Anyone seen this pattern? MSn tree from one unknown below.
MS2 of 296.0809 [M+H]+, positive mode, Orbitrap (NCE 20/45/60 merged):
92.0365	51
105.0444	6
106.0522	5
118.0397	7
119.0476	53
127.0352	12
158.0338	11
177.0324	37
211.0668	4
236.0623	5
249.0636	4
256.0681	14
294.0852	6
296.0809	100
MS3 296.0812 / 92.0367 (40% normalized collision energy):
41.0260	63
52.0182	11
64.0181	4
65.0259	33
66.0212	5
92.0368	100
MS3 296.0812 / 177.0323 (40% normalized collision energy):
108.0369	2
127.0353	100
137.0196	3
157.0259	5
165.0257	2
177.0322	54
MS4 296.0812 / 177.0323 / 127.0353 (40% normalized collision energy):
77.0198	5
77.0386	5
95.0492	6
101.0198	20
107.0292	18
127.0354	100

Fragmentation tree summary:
C14H10F4N3+, minus C9H6F4N gives C5H4N2+
C14H10F4N3+, minus C6H5N3 gives C8H5F4+, minus CF2 gives C7H5F2+
1. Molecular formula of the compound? C14H9F4N3
2. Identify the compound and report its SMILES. N#Cc1ccc(NCc2cc(F)cc(C(F)(F)F)c2)cn1
